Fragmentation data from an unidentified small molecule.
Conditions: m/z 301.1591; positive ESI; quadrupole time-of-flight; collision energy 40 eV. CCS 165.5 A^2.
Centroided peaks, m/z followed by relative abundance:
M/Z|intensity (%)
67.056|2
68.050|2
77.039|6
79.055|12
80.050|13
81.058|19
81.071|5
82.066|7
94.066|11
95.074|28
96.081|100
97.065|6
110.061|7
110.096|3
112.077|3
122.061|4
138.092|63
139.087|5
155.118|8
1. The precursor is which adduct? [M+H]+
2. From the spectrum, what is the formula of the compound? C14H24N2O3S
3. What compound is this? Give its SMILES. Cc1noc(C)c1CC(C)NS(=O)(=O)C1(C(C)C)CC1
